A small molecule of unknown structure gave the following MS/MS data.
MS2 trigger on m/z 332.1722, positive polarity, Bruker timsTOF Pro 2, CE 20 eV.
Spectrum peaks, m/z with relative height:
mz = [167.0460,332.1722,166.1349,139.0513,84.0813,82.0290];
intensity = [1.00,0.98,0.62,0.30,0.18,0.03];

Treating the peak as [M+H]+ leaves a neutral of 332.1722 - 1.0073 = 331.1649 Da.
Neutral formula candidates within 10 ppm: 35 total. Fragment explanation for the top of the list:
C16H21N5O3 +1.5 ppm, 100%
C13H22FN5O4 -2.0 ppm, 100%
C14H26N3O4P -3.5 ppm, 100%
C11H22ClN9O +4.0 ppm, 100%
Fragment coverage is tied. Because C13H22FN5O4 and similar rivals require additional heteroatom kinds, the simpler C16H21N5O3 is chosen (+1.5 ppm; RDBE 9).
The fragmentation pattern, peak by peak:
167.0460 C7H7N2O3+, loss of C9H15N3
166.1349 C9H16N3+, loss of C7H6N2O3
139.0513 C6H7N2O2+, loss of C10H15N3O
84.0813 C5H10N+, loss of C11H12N4O3; tetrahydropyridinium (piperidine type)
Explained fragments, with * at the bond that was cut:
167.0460 *C(=O)Cn1ccc(=O)n(C)c1=O
166.1349 *N1CCCC(n2cc(C)cn2)C1
139.0513 *Cn1ccc(=O)n(C)c1=O
84.0813 *C1CCCN(*)C1
Spectrum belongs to 3-methyl-1-{2-[3-(4-methyl-1H-pyrazol-1-yl)piperidin-1-yl]-2-oxoethyl}-1,2,3,4-tetrahydropyrimidine-2,4-dione (C16H21N5O3); structure given as Cc1cnn(C2CCCN(C(=O)Cn3ccc(=O)n(C)c3=O)C2)c1.
